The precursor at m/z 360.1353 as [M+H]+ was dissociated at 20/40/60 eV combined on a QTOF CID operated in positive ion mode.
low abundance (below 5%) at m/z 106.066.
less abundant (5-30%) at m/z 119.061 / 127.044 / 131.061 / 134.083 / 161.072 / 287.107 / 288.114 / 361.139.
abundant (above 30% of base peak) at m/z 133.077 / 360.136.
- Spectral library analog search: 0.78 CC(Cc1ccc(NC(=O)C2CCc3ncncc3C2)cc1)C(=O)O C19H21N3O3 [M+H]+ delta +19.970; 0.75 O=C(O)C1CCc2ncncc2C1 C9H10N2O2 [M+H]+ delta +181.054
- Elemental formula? C18H18FN3O4
- Which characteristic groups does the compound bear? carboxylic acid, amide, benzene ring, pyrimidine, aryl fluoride
- What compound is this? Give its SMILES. CC(Oc1ccc(NC(=O)C2CCc3ncncc3C2)cc1F)C(=O)O
- What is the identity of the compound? 2-[2-fluoro-4-(5,6,7,8-tetrahydroquinazoline-6-amido)phenoxy]propanoic acid
